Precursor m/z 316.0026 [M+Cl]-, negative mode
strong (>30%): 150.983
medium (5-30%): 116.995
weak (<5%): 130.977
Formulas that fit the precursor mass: C8H13ClN3O4P (-0.1 ppm), C10H10F3NO3S (-0.5 ppm), C12H8FNO6 (-1.3 ppm); 21 CHNOPSFCl formulas within 5 ppm. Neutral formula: C10H10F3NO3S. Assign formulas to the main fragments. 150.983 C5H2F3S-. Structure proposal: CN(CCC(=O)O)C(=O)c1ccsc1C(F)(F)F. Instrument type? Orbitrap ID-X. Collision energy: NCE 60.
